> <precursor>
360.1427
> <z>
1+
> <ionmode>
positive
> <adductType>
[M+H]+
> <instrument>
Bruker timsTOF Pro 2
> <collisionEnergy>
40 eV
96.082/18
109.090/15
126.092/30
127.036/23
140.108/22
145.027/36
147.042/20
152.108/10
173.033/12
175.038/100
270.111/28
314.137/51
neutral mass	359.1344
precursor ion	C17H21F3NO4+
fragments	314.137 C16H19F3NO2+, 270.111 C14H15F3NO+, 175.038 C8H6F3O+, 145.027 C7H4F3+, 126.092 C7H12NO+
neutral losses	CH2O2 (formic acid (or H2O + CO)) to 314.137
formula	C17H20F3NO4
rdbe	7
groups	carboxylic acid, amide, benzene ring, piperidine, trifluoromethyl
smiles	O=C(O)CCC1CCCN(C(=O)COc2cccc(C(F)(F)F)c2)C1
